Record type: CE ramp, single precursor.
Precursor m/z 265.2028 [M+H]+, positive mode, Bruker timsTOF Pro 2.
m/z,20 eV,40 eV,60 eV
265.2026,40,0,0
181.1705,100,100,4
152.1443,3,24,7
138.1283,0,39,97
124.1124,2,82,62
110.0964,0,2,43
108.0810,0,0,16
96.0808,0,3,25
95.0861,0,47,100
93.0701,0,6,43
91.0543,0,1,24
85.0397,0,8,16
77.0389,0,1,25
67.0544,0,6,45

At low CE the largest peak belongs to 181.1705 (C11H21N2+); by high CE, 95.0861 (C7H11+) is largest.
Give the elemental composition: C14H24N4O. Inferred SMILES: Cc1nnc(CN2CCN(C)CC23CCCCC3)o1. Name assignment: 4-methyl-1-[(5-methyl-1,3,4-oxadiazol-2-yl)methyl]-1,4-diazaspiro[5.5]undecane.
